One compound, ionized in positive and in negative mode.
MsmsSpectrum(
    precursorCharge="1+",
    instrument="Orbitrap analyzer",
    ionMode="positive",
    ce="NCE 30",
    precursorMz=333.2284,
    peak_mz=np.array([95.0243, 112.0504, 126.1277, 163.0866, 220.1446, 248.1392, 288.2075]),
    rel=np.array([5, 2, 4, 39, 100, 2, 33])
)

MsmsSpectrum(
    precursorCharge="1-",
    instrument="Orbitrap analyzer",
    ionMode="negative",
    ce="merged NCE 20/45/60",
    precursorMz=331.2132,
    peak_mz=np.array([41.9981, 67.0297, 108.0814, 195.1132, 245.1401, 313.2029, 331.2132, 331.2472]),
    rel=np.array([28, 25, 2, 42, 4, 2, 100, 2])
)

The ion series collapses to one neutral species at 332.2211 from 333.2284 as [M+H]+, 332.2205 from 331.2132 as [M-H]-.
Formula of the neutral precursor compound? C18H28N4O2. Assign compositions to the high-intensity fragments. from the [M+H]+ precursor, 288.2075 C17H26N3O+; 220.1446 C12H18N3O+; 163.0866 C9H11N2O+; 126.1277 C8H16N+; 95.0243 C4H3N2O+. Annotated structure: CC1(C)CCC(NC(=O)c2ccnn2C2CCCC2)(C(N)=O)CC1.
